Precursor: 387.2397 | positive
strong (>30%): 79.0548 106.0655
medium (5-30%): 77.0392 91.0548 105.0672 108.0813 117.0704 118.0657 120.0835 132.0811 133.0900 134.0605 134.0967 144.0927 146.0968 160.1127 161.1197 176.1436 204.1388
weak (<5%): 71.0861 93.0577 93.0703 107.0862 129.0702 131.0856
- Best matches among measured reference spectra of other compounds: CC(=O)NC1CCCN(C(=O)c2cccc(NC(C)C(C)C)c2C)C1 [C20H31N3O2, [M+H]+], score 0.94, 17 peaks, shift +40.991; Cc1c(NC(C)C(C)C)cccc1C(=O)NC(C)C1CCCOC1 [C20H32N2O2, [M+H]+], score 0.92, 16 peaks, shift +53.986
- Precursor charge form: [M+H]+
- Monoisotopic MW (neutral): 386.2318
- Formula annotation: C21H30N4O3
- Can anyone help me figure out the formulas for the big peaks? 176.1436 C12H18N+, 146.0968 C10H12N+, 134.0967 C9H12N+, 133.0900 C9H11N+, 132.0811 C9H10N+, 118.0657 C8H8N+, 106.0655 C7H8N+, 77.0392 C6H5+
- Tentative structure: COC1CC(c2nnc(C)o2)N(C(=O)c2cccc(NC(C)C(C)C)c2C)C1
- Instrument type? Bruker timsTOF Pro 2
- Which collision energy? 60 eV
- CCS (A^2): 200.2
